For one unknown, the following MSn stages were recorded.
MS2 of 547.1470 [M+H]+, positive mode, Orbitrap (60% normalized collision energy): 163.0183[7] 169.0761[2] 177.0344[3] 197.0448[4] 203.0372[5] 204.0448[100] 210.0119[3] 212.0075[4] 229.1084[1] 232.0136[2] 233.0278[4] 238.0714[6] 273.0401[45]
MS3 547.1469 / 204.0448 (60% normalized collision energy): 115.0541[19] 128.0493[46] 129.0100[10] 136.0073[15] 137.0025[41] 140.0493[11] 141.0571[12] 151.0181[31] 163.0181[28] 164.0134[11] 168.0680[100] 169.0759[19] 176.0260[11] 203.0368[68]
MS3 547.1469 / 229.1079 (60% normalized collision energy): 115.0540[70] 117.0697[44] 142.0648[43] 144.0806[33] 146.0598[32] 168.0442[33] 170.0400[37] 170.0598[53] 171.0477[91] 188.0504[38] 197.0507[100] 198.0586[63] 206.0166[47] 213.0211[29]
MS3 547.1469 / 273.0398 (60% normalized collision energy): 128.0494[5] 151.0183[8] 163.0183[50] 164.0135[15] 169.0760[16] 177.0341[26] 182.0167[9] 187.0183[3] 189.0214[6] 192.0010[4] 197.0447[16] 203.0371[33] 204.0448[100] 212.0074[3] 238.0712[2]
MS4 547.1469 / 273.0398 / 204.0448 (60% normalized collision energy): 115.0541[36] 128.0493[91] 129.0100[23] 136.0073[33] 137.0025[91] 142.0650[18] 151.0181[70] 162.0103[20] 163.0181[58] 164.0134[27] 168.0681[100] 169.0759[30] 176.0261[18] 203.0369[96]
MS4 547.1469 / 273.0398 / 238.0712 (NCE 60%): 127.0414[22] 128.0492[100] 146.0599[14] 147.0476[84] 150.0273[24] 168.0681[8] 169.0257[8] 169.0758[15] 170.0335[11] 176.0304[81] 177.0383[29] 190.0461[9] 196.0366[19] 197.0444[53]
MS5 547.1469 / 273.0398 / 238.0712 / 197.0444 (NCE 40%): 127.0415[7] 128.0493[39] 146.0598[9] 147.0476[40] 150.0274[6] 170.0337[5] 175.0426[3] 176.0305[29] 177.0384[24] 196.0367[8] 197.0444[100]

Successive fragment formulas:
C25H23ClF3N6O3+, minus C13H10ClF3N2O2 gives C12H13N4O+
C25H23ClF3N6O3+, minus C13H14N4O3 gives C12H9ClF3N2+, minus CF3 gives C11H9ClN2+
C25H23ClF3N6O3+, minus C13H14N4O3 gives C12H9ClF3N2+, minus Cl gives C12H9F3N2+, minus C2H3N gives C10H6F3N+
Formula: C25H22ClF3N6O3
Smiles: C(c1ccc(-c2cc(OC(c3ccc(Cl)cc3-n3ccc(C)n3)C(F)(F)F)nc(N)n2)cc1)C(N)C(=O)O
Name: Telotristat
